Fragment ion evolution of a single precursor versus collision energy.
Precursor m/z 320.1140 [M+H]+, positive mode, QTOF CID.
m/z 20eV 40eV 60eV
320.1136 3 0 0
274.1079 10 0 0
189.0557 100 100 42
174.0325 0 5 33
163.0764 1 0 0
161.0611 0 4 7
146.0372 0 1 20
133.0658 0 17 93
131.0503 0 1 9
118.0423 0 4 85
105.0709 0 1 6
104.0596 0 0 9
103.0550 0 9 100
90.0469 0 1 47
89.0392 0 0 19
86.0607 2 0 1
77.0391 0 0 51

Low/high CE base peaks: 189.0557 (C11H9O3+) / 103.0550 (C8H7+).
1. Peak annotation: 274.1079 C15H16NO4+, 189.0557 C11H9O3+, 146.0372 C9H6O2+, 133.0658 C9H9O+, 118.0423 C8H6O+, 103.0550 C8H7+, 77.0391 C6H5+
2. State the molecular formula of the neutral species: C16H17NO6
3. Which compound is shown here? 4-(7-methoxy-3-methyl-1-benzofuran-2-carbonyl)morpholine-3-carboxylic acid
4. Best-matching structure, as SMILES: COc1cccc2c(C)c(C(=O)N3CCOCC3C(=O)O)oc12
